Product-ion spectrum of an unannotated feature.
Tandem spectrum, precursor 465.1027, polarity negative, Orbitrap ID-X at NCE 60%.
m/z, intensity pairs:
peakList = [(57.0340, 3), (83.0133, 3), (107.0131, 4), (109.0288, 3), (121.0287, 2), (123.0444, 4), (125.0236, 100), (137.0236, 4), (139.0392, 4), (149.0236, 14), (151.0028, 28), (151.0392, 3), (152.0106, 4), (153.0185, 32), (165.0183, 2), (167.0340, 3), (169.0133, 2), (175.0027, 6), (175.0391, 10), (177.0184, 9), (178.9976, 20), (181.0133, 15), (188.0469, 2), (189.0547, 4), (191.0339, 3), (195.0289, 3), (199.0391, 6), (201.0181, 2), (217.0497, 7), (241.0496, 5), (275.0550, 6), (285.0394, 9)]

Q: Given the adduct [M-H]-, what is the neutral mass? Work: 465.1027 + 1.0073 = 466.1100 Da.
Q: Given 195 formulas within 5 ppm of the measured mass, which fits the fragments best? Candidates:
C20H17F3N4O6 -0.1 ppm, 100%
C18H19F5N4O3S +0.4 ppm, 100%
C18H14N10O6 +0.4 ppm, 100%
C22H23FO8S +0.4 ppm, 100%
C21H22O12 -2.5 ppm, 100%
Rather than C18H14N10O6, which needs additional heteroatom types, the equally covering C21H22O12 is selected (-2.5 ppm, RDBE 11).
Identify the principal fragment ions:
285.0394 C15H9O6-, loss of a hexose (C6H12O6)
181.0133 C8H5O5-, loss of C13H16O7
178.9976 C8H3O5-, loss of C13H18O7
177.0184 C9H5O4-, loss of C12H16O8
175.0391 C10H7O3-, loss of C11H14O9
153.0185 C7H5O4-, loss of C14H16O8
151.0028 C7H3O4-, loss of C14H18O8
149.0236 C8H5O3-, loss of C13H16O9
125.0236 C6H5O3-, loss of C15H16O9
Assign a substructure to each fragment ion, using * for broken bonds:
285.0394 *c1cc(O)c2c(c1)OC(c1ccc(O)c(O)c1)C(O)C2=O
177.0184 *c1cc(O)c2c(c1)OC(*)C(O)C2=O
Name: Taxifolin 7-glucoside; Formula: C21H22O12; SMILES: O=C1c2c(O)cc(OC3OC(CO)C(O)C(O)C3O)cc2OC(c2ccc(O)c(O)c2)C1O
npclassifier: Shikimates and Phenylpropanoids; Flavonoids; Dihydroflavonols
What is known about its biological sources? Rhododendron prunifolium, Rhododendron bakeri
